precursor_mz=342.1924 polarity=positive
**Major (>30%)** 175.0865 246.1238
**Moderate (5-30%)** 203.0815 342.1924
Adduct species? [M+H]+. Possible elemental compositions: C18H23N5O2 (-0.2 ppm), C9H25FN9O2P (-0.5 ppm), C15H27ClF3N3 (+1.7 ppm), C10H27N7O4S (+1.8 ppm), C17H27NO6 (+3.8 ppm); 16 CHNOPSFCl formulas within 5 ppm. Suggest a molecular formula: C18H23N5O2. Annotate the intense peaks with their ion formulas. 246.1238 C13H16N3O2+; 203.0815 C11H11N2O2+; 175.0865 C10H11N2O+. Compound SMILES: CCCOc1ccc(CN2CCN(C(=O)c3cnccn3)CC2)cn1. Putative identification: 2-{4-[(6-PROPOXYPYRIDIN-3-YL)METHYL]PIPERAZINE-1-CARBONYL}PYRAZINE. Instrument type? Orbitrap ID-X. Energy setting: NCE 30.
